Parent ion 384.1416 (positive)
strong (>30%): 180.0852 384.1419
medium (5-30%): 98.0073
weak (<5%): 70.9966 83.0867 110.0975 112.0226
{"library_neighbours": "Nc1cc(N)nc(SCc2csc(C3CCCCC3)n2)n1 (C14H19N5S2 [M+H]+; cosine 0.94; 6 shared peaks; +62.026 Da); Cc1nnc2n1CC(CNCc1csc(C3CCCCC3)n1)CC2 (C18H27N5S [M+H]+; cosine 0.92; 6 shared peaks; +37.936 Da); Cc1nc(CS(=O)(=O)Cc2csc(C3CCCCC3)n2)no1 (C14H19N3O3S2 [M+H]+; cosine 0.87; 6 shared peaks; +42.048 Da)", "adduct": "[M+H]+", "formula": "C17H25N3O3S2", "smiles": "c1(C2CCCCC2)nc(CS(=O)(=O)Cc2noc(C(C)(C)C)n2)cs1", "name": "5-tert-butyl-3-{[(2-cyclohexyl-1,3-thiazol-4-yl)methanesulfonyl]methyl}-1,2,4-oxadiazole", "instrument": "Bruker timsTOF Pro 2", "collision_energy": "20/40/60 eV combined", "ccs": "192.0"}
